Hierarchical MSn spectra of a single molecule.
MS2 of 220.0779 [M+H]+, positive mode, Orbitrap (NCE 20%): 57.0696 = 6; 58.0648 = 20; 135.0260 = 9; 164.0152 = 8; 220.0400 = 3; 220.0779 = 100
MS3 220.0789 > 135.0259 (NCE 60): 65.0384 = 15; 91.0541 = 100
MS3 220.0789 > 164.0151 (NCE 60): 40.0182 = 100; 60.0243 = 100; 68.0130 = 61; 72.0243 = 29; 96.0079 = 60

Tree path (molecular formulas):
C9H12F2NO3+ -(C4H8)-> C5H4F2NO3+
{"formula": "C9H11F2NO3", "smiles": "CC(C)(C)c1nc(C(F)F)c(C(=O)O)o1"}
